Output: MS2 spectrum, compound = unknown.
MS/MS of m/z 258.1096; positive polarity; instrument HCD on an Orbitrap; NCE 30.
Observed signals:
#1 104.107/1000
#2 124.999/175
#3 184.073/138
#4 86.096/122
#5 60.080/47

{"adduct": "[M]+", "precursor_ion": "C8H21NO6P+", "diagnostic_ions": "184.073 = phosphocholine head group, 104.107 = choline, 60.080 = protonated trimethylamine", "formula": "C8H21NO6P+", "np_class": "Fatty acids / Glycerophospholipids", "name": "Choline Alfoscerate", "smiles": "C[N+](C)(C)CCOP(=O)(O)OCC(O)CO", "reported_from": "Homo sapiens, Caenorhabditis elegans"}
